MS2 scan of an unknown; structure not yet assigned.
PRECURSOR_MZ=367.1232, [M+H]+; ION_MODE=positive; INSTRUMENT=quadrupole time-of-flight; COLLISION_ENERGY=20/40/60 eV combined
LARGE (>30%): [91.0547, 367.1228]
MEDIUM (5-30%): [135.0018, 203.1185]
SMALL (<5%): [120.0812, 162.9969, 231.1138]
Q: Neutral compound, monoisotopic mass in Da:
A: 366.1150
Q: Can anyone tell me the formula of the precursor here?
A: C19H19N4O2S+
Q: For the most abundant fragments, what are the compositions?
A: 203.1185 C12H15N2O+; 162.9969 C7H3N2OS+; 135.0018 C6H3N2S+; 91.0547 C7H7+
Q: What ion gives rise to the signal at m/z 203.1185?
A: C12H15N2O+
Q: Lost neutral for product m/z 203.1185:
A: C7H4N2OS
Q: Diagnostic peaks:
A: 91.0547 = benzyl/tropylium
Q: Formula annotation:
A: C19H18N4O2S
Q: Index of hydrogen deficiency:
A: 13
Q: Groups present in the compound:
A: amide, lactam, benzene ring, pyridine, thiazole
Q: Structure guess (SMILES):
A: CN(C(=O)c1nc2cccnc2s1)C1CCN(Cc2ccccc2)C1=O
